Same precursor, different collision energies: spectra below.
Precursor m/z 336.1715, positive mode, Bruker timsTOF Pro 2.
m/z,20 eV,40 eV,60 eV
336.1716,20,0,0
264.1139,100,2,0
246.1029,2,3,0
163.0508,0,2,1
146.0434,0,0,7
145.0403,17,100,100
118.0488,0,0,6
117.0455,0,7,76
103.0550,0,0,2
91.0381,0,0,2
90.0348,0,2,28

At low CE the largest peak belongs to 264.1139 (C16H14N3O+); by high CE, 145.0403 (C8H5N2O+) is largest.
1. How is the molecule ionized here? [M+H]+
2. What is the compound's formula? C20H21N3O2
3. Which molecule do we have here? 4-{imidazo[1,2-a]pyridine-2-carbonyl}-5,5-dimethyl-2-phenylmorpholine
4. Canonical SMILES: CC1(C)COC(c2ccccc2)CN1C(=O)c1cn2ccccc2n1
